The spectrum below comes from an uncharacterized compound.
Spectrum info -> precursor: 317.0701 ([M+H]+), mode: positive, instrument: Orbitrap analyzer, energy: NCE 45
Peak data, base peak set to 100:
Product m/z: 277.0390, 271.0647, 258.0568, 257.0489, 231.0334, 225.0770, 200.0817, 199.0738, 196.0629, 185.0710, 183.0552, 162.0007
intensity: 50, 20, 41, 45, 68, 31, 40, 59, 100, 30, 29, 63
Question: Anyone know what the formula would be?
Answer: C14H12N4O3S
Question: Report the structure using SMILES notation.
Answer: c1(=O)c2ccccc2n2c(SCC(=O)O)nnc2n1CC=C
Question: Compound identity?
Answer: [(4-allyl-5-oxo-4,5-dihydro[1,2,4]triazolo[4,3-a]quinazolin-1-yl)thio]acetic acid
